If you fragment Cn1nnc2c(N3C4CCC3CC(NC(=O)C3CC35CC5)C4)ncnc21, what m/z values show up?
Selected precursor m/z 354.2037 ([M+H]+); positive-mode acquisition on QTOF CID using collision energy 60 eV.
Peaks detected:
Product m/z & I \\
77.0395 & 0.53 \\
91.0551 & 0.62 \\
93.0708 & 0.22 \\
108.0439 & 1.00 \\
119.0480 & 0.21 \\
120.0560 & 0.20 \\
123.0675 & 0.37 \\
147.0684 & 0.84 \\
151.0736 & 0.25 \\
159.0680 & 0.28 \\
171.0674 & 0.70 \\
172.0764 & 0.46 \\
173.0825 & 0.43 \\
185.0829 & 0.25 \\
199.0989 & 0.17 \\
Ion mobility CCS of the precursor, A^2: 191.7
